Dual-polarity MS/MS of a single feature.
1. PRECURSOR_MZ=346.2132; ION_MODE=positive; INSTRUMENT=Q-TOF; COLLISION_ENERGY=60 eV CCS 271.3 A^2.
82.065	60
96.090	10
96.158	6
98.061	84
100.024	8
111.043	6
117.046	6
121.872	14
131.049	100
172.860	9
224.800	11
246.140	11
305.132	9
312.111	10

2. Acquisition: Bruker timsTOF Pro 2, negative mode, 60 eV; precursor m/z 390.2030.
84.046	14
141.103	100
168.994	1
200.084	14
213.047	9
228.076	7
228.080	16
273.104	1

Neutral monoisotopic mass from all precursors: 345.2059 from 346.2132 as [M+H]+, 345.2048 from 390.2030 as [M+HCOO]-.
formula	C19H27N3O3
fragments	from the [M+H]+ precursor, 131.049 C9H7O+; 98.061 C5H8NO+; 82.065 C5H8N+
smiles	COc1cccc(C2CC(NC(=O)N3CCC(NC(C)=O)CC3)C2)c1
